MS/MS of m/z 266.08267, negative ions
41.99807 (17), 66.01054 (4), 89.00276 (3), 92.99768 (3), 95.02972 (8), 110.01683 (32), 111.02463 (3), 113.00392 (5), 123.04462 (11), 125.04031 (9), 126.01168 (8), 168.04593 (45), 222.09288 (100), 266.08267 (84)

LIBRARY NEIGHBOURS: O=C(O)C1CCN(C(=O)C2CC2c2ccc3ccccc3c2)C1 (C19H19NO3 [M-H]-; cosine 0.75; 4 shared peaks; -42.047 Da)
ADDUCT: [M-H]-
FORMULA: C13H14FNO4
DIAGNOSTIC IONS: 41.99807 = cyanate
SMILES: COc1cc(C(=O)N2CCC(C(=O)O)C2)ccc1F
INSTRUMENT: Orbitrap ID-X
COLLISION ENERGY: stepped or merged NCE 20/30/60
